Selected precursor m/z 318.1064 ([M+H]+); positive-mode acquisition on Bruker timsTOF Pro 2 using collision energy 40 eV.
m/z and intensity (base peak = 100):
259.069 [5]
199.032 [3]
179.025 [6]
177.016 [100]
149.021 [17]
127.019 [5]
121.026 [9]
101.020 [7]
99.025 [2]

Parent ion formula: C13H15F3N3O3+. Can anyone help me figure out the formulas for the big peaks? 149.021 C6H4F3O+, 121.026 C5H4F3+, 101.020 C5H3F2+. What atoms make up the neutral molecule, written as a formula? C13H14F3N3O3. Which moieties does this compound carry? amide; furan; trifluoromethyl. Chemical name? N-(2-{5-[5-methyl-2-(trifluoromethyl)furan-3-yl]-1,2,4-oxadiazol-3-yl}propan-2-yl)acetamide. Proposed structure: CC(=O)NC(C)(C)c1noc(-c2cc(C)oc2C(F)(F)F)n1.
